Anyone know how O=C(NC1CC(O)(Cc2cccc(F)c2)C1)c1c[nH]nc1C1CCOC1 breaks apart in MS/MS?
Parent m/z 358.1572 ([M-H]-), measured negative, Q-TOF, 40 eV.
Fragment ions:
Intense [>30%]:
107.059, 180.076
Moderate [5-30%]:
174.053, 213.107, 306.086
Ion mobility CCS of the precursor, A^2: 217.1
